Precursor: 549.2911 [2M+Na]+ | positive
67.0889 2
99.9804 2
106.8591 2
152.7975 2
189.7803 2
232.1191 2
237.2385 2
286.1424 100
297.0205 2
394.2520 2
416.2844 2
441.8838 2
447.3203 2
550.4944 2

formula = C15H21NO3
fragments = 286.1424 C15H21NNaO3+
instrument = Bruker timsTOF Pro 2
collision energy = stepped 20/40/60 eV
ccs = 224.6
